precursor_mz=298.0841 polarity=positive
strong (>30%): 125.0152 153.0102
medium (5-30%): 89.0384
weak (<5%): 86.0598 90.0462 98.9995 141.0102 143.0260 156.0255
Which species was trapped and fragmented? [M+H]+
Possible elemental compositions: C14H16ClNO4 (+0.1 ppm), C7H15F4N3O3S (-0.7 ppm), C7H16ClN7O2S (-2.2 ppm), C9H16ClF4NO3 (+4.5 ppm); 23 CHNOPSFCl formulas within 5 ppm
Which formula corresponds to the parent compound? C14H16ClNO4
In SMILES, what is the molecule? Cc1cccc(C(=O)N2CCOCC2CC(=O)O)c1Cl
Instrument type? Orbitrap ID-X
Collision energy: NCE 60
